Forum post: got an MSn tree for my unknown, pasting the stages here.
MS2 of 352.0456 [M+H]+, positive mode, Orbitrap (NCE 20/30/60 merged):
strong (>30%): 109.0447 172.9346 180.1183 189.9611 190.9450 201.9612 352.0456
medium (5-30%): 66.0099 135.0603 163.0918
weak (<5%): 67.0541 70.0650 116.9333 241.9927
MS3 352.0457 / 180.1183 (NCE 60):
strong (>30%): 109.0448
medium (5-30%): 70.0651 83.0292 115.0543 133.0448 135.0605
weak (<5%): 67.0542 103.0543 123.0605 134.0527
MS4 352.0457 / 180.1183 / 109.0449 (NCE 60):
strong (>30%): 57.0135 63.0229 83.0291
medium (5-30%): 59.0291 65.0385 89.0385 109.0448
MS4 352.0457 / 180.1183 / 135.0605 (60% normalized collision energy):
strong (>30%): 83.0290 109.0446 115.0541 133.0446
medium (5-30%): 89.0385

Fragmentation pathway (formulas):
C15H16BrFN3O+, minus C4HBrN2O gives C11H15FN+, minus C4H9N gives C7H6F+
C15H16BrFN3O+, minus C4HBrN2O gives C11H15FN+, minus C2H7N gives C9H8F+
Provide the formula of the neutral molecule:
C15H15BrFN3O
Compound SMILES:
C1CCC(Cc2cccc(F)c2)N1C(=O)c1[nH]ncc1Br
